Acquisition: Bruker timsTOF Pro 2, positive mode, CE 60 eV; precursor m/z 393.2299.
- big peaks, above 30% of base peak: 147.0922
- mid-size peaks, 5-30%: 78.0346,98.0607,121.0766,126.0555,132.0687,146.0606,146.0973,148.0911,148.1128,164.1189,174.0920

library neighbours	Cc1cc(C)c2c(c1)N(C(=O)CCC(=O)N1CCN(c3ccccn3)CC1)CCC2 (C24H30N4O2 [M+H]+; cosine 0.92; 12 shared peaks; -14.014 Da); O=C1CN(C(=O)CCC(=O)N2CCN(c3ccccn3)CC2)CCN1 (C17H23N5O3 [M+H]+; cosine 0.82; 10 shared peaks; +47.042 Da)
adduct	[M+H]+
candidate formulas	C21H33N2O3P (-0.7 ppm), C23H28N4O2 (+3.6 ppm), C15H32N6O4S (+5.2 ppm), C18H37N2O3PS (-9.2 ppm), C21H27F3N4 (+9.8 ppm); 54 CHNOPSFCl formulas within 10 ppm
formula	C23H28N4O2
fragments	147.0922 C9H11N2+, 121.0766 C7H9N2+, 78.0346 C5H4N+
groups	amide; benzene ring; pyridine; piperazine
smiles	C1CCc2ccc(C)cc2N1C(=O)CCC(=O)N1CCN(c2ccccn2)CC1
name	1-(7-methyl-1,2,3,4-tetrahydroquinolin-1-yl)-4-[4-(pyridin-2-yl)piperazin-1-yl]butane-1,4-dione
